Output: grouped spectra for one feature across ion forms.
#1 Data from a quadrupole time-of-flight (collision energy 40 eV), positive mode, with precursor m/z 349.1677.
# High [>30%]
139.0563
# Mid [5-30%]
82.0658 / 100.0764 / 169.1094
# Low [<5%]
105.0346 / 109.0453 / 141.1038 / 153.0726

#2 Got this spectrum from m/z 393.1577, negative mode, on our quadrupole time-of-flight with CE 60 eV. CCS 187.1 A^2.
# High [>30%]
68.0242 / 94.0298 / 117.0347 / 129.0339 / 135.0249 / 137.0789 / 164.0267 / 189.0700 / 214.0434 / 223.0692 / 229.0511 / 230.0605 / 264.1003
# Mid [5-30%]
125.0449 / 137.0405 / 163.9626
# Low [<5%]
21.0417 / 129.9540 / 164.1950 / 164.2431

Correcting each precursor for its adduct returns 348.1604 from 349.1677 as [M+H]+; 348.1595 from 393.1577 as [M+HCOO]-.
Which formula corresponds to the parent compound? C17H21FN4O3. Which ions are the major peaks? from the [M+H]+ precursor, 139.0563 C8H8FO+, 100.0764 C5H10NO+, 82.0658 C5H8N+. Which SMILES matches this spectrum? COc1ccc(CCC(=O)N2CCC(O)(Cn3ccnn3)C2)cc1F.
